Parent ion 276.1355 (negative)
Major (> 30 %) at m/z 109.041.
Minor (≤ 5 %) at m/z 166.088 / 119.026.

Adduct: [M-H]-
Neutral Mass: 277.1426
Candidate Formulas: C14H19N3O3 (+0.5 ppm), C11H20FN3O4 (-3.6 ppm), C14H22ClF2N (+6.8 ppm), C12H16FN7 (-8.5 ppm), C14H19F4N (-9.3 ppm); 12 CHNOPSFCl formulas within 10 ppm
Formula: C14H19N3O3
Fragments: 119.026 C6H3N2O-, 109.041 C5H5N2O-
Groups: amide, pyridine
Smiles: O=C(CNC(=O)C1CCCCC1)Nc1ncccc1O
Instrument: Bruker timsTOF Pro 2
Collision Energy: 40 eV
Ccs: 169.7
